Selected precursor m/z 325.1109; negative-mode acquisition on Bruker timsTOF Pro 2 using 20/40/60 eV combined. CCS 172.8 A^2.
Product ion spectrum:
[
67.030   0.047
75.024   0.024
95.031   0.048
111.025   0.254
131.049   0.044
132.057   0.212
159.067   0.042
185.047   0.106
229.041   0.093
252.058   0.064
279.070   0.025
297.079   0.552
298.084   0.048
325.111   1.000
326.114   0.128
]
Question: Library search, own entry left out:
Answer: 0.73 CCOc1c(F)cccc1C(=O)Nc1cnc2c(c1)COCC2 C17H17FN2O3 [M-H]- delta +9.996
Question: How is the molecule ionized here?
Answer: [M-H]-
Question: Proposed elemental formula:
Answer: C17H15FN4O2
Question: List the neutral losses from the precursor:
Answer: C2H4 (ethylene) to 297.079
Question: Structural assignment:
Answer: CCOc1c(F)cccc1C(=O)Nc1cnccc1-n1cccn1
